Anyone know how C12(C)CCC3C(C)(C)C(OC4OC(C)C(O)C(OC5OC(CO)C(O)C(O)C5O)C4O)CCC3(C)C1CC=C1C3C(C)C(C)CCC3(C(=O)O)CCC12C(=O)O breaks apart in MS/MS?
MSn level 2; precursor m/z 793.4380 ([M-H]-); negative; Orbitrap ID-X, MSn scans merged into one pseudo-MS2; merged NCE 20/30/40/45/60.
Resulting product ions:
above 30% of base peak: 71.013 [C3H3O2-] 85.029 [C4H5O2-]
5-30%: 44.998 [CHO2-] 55.019 [C3H3O-] 57.035 [C3H5O-] 73.029 [C3H5O2-] 101.024 [C4H5O3-] 113.024 [C5H5O3-]
